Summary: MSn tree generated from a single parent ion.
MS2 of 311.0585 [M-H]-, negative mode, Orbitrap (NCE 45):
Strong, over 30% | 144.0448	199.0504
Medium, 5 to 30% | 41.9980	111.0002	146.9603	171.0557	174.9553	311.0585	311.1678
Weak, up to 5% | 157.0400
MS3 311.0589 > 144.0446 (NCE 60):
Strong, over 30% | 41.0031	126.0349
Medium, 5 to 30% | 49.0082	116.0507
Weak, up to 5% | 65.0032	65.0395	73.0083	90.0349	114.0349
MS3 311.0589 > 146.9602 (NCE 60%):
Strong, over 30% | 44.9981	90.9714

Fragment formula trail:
C17H12ClN2O2- -(C8H6ClNO)-> C9H6NO-
Q: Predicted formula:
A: C17H13ClN2O2
Q: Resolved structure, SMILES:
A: O=C(NCc1cncc(-c2ccco2)c1)c1cccc(Cl)c1
